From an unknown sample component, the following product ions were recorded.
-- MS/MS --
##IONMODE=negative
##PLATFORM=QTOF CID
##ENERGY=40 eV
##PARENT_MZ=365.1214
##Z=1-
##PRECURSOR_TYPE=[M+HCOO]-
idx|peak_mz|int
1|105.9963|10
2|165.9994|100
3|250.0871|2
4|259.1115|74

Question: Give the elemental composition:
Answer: C13H24N2O3S2
Question: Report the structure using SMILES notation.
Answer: C(CNC(=O)C1CCCCC1)S(=O)(=O)N1CCSCC1
